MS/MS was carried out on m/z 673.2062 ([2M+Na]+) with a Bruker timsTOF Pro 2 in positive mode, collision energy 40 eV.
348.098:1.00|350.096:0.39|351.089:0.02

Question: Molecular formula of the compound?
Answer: C16H20ClNO4
